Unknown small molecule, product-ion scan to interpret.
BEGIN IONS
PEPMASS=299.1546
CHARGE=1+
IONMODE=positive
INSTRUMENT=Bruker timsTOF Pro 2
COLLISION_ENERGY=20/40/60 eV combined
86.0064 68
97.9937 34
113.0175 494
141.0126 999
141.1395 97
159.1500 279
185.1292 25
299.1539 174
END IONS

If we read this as [M+H]+, the neutral should be 299.1546 - 1.0073 = 298.1473 Da.
Q: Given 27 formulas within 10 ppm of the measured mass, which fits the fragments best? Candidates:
C13H22N4O2S +3.3 ppm, 100%
C12H24ClFN2O3 +4.6 ppm, 95%
C8H23ClN8S +6.1 ppm, 58%
Unlike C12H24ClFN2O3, C13H22N4O2S can explain m/z 86.0064, namely as C3H4NS+.
Most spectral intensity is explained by C13H22N4O2S; it sits at +3.3 ppm with RDBE 5.
Formulas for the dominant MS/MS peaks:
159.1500 C8H19N2O+, loss of C5H4N2OS
141.1395 C8H17N2+, loss of C5H6N2O2S
141.0126 C5H5N2OS+, loss of C8H18N2O
113.0175 C4H5N2S+, loss of C9H18N2O2
97.9937 C3H2N2S+, loss of C10H21N2O2
86.0064 C3H4NS+, loss of C10H19N3O2
Confirmed: CNc1ncc(C(=O)N2CCN(CC(C)O)CC2C)s1 (C13H22N4O2S).
